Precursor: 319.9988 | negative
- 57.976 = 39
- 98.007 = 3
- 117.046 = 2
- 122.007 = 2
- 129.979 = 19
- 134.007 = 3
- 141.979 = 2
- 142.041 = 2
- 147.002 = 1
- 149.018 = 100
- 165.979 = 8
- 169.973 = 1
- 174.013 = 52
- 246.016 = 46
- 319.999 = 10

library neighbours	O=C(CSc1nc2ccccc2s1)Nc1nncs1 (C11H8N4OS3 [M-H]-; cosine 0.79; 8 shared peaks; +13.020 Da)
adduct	[M-H]-
neutral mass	321.0064
formula	C13H11N3OS3
fragments	149.018 C7H5N2S-, 129.979 C4H4NS2-, 57.976 CNS-
rdbe	10
groups	amide; thioether; benzene ring; thiazole
name	N-(1,3-benzothiazol-2-yl)-2-[(4-methyl-1,3-thiazol-2-yl)sulfanyl]acetamide
smiles	Cc1csc(SCC(=O)Nc2nc3ccccc3s2)n1
instrument	Orbitrap ID-X, MSn scans merged into one pseudo-MS2
collision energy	stepped or merged NCE 20/30/40/60
